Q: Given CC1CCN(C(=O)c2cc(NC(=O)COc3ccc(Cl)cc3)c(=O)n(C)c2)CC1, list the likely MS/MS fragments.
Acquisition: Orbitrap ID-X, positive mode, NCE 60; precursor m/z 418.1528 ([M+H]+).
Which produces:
dominant (above 30% of base peak) | 165.065 [C8H9N2O2+], 262.155 [C14H20N3O2+], 137.070 [C7H9N2O+], 98.096 [C6H12N+], 141.010 [C7H6ClO+], 250.155 [C13H20N3O2+], 148.063
intermediate (5-30%) | 113.015 [C6H6Cl+], 176.057, 105.070, 276.121
